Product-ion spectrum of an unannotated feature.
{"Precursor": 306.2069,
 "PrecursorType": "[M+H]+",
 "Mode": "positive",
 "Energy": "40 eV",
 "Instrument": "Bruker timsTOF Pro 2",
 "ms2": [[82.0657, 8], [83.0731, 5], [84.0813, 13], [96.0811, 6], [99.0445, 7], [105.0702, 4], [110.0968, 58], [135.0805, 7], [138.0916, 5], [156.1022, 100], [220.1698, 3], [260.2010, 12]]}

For [M+H]+ the neutral molecule weighs 306.2069 - 1.0073 = 305.1996.
Q: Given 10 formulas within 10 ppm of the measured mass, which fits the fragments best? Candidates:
C18H27NO3 +1.7 ppm, 100%
C12H28N5O2P +5.1 ppm, 95%
C11H24FN7O2 +6.8 ppm, 95%
Scoring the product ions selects C18H27NO3 (mass error +1.7 ppm, RDBE 6).
The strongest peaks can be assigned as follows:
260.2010 C17H26NO+, loss of formic acid (or H2O + CO) (CH2O2)
156.1022 C8H14NO2+, loss of C10H14O
110.0968 C7H12N+, loss of C11H16O3
84.0813 C5H10N+, loss of C13H18O3; tetrahydropyridinium (piperidine type)
82.0657 C5H8N+, loss of C13H20O3
Proposed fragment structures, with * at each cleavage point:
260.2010 *C1CCCN(CCOc2ccc(C(C)C)c(C)c2)C1
156.1022 *CCN1CCCC(C(=O)O)C1
110.0968 *CCN1CCCC(*)C1
84.0813 *C1CCCN(*)C1
Identification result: 1-{2-[3-methyl-4-(propan-2-yl)phenoxy]ethyl}piperidine-3-carboxylic acid (C18H27NO3) with SMILES Cc1cc(OCCN2CCCC(C(=O)O)C2)ccc1C(C)C.
